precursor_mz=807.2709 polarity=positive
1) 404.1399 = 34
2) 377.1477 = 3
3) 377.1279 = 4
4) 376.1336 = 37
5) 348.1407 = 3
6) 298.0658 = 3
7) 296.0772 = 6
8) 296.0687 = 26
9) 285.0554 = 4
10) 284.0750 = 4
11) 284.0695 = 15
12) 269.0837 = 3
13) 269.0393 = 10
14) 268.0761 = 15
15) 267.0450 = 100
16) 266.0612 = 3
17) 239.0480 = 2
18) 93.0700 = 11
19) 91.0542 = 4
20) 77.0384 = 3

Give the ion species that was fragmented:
[2M+H]+
What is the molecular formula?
C18H21N5O4S
Key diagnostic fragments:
77.0384 = phenyl
Structure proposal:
C#CCCC1(CCNC(=O)c2cccc(S(=O)(=O)N3CCNC(=O)C3)c2)N=N1
MS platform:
Bruker timsTOF Pro 2
CE:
40 eV
Collision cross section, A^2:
277.3
